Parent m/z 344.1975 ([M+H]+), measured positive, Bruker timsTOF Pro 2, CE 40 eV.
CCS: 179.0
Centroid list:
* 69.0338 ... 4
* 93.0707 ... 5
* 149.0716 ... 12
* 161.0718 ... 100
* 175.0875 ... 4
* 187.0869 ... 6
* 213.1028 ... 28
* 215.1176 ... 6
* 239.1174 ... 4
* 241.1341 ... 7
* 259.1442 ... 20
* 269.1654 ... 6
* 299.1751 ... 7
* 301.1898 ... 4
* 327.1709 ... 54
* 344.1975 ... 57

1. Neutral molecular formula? C19H25N3O3
2. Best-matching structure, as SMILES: Cc1ccc2oc(N3CCC(CC4OCCC4C(N)=O)CC3)nc2c1
